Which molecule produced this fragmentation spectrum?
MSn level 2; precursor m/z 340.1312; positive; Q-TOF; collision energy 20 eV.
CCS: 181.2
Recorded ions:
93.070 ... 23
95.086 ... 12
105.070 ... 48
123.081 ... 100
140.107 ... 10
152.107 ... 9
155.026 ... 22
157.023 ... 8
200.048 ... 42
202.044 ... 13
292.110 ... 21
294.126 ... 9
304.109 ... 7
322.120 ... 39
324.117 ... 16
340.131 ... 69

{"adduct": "[M+H]+", "neutral_mass": "339.1237", "fragments": "322.120 C17H21ClNO3+; 292.110 C16H19ClNO2+; 200.048 C9H11ClNO2+; 155.026 C8H8ClO+; 123.081 C8H11O+; 105.070 C8H9+; 95.086 C7H11+; 93.070 C7H9+", "neutral_losses": "H2O (water) to 322.120", "formula": "C17H22ClNO4", "rdbe": "7", "smiles": "Cc1cc(Cl)ccc1OCC(=O)NC1CC(O)C12CCOCC2"}
